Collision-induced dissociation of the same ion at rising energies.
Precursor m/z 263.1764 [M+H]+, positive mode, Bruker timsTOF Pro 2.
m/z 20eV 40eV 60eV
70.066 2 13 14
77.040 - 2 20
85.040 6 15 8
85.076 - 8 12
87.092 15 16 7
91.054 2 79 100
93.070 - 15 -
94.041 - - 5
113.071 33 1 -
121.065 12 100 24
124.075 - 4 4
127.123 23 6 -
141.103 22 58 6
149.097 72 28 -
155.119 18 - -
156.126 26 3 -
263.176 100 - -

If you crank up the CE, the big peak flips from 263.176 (C15H23N2O2+) to 91.054 (C7H7+).
FRAGMENTS: 156.126 C8H16N2O+, 155.119 C8H15N2O+, 149.097 C10H13O+, 141.103 C7H13N2O+, 127.123 C7H15N2+, 121.065 C8H9O+, 113.071 C5H9N2O+, 93.070 C7H9+
FORMULA: C15H22N2O2
SMILES: CCC(Oc1cccc(C)c1)C(=O)N1CCC(N)C1
